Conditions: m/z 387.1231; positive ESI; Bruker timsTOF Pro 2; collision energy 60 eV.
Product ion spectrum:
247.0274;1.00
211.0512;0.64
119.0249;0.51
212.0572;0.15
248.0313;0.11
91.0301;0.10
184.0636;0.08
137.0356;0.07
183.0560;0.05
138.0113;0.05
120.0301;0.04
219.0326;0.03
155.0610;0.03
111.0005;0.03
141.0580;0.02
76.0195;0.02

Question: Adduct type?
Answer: [M+H]+
Question: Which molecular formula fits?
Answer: C19H19ClN4O3
Question: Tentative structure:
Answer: O=C1CN(C(=O)Nc2ccnc(Oc3ccccc3Cl)c2)CN1CC1CC1
